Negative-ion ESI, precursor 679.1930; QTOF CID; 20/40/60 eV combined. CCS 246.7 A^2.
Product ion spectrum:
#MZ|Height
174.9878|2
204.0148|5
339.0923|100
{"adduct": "[2M-H]-", "formula": "C14H17FN4O3S"}
